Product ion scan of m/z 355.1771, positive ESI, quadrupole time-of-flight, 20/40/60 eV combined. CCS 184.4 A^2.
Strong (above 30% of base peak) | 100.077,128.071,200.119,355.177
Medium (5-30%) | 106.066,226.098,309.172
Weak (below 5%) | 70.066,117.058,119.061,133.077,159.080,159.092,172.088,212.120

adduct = [M+H]+
precursor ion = C19H23N4O3+
fragments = 309.172 C18H21N4O+; 226.098 C13H12N3O+; 200.119 C12H14N3+; 128.071 C6H10NO2+; 100.077 C5H10NO+
neutral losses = CH2O2 (formic acid (or H2O + CO)) to 309.172
formula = C19H22N4O3
rdbe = 11
smiles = O=C(CN1CCCC1C(=O)O)Nc1cc(C2CC2)nn1-c1ccccc1
name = (2R)-1-{[(3-cyclopropyl-1-phenyl-1H-pyrazol-5-yl)carbamoyl]methyl}pyrrolidine-2-carboxylic acid
